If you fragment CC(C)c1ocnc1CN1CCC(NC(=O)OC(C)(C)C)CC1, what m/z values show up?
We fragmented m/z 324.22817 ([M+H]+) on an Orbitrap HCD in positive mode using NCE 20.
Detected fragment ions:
124.07574 2 C7H10NO+
207.14907 19 C12H19N2O+
224.17570 100 C12H22N3O+
268.16554 16 C13H22N3O3+
324.22784 19 C17H30N3O3+
